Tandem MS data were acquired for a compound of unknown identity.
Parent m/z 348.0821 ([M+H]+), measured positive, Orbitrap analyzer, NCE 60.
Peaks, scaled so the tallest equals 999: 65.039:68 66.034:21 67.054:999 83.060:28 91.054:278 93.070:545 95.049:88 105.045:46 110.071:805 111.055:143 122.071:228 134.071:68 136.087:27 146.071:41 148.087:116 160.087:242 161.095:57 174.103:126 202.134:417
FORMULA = C15H18BrN5
SMILES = Cc1cncc(N2C3CCC2CC(n2cc(Br)cn2)C3)n1
